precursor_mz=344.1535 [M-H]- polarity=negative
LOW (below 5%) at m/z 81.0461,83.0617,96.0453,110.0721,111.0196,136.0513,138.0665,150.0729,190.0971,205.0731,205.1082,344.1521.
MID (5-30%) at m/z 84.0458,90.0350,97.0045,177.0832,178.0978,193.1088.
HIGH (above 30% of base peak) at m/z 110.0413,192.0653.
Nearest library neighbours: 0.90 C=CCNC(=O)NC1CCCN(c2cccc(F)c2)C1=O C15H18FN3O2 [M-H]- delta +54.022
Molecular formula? C17H20FN5O2
Annotate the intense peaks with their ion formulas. 192.0653 C8H8N4O2-, 178.0978 C9H12N3O-, 177.0832 C10H10FN2-, 110.0413 C6H5FN-, 97.0045 C3HN2O2-
In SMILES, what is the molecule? Cn1cc(CNC(=O)NC2CCCN(c3cccc(F)c3)C2=O)cn1
Name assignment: 1-[1-(3-fluorophenyl)-2-oxopiperidin-3-yl]-3-[(1-methyl-1H-pyrazol-4-yl)methyl]urea
Instrument: Bruker timsTOF Pro 2
Collision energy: 40 eV
Collision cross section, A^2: 180.7
